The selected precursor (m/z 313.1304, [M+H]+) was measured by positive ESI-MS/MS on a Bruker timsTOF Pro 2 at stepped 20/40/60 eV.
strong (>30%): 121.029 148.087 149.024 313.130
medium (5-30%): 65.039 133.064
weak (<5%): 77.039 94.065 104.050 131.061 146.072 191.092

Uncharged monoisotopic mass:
312.1222
What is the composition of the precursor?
C16H17N4O3+
Q: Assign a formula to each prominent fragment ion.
149.024 C8H5O3+, 148.087 C8H10N3+, 146.072 C8H8N3+, 131.061 C8H7N2+, 121.029 C7H5O2+, 65.039 C5H5+
Which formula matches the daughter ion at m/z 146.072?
C8H8N3+
Interpret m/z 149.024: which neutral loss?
C8H12N4
Assigned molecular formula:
C16H16N4O3
Note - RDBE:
11
Which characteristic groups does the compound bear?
amide; aniline nitrogen; benzene ring; pyrrolidine
Translate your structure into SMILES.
Nc1ccc(C2CCCN2C(=O)c2ccc3c(c2)OCO3)nn1
